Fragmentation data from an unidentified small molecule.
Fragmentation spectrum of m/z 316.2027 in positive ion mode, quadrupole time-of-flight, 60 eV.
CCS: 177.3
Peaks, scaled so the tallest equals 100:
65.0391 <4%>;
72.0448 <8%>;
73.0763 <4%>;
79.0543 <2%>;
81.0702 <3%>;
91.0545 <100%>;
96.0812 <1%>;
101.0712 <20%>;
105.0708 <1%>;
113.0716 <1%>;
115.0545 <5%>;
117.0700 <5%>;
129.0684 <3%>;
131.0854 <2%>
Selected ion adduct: [M+H]+
Give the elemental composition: C18H25N3O2
Translate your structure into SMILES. O=C1CN(C(=O)CNC2CCCC2Cc2ccccc2)CCN1
